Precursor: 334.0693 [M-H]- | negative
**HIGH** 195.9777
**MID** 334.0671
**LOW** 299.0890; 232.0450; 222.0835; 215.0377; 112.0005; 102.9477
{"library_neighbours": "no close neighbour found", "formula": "C12H13ClF3N5O", "fragments": "195.9777 C6H2ClF3NO-", "name": "1-[(1-butyl-1H-1,2,3,4-tetrazol-5-yl)methyl]-3-chloro-5-(trifluoromethyl)-1,2-dihydropyridin-2-one", "smiles": "CCCCn1nnnc1Cn1cc(C(F)(F)F)cc(Cl)c1=O", "instrument": "Bruker timsTOF Pro 2", "collision_energy": "20/40/60 eV combined", "ccs": "172.8"}
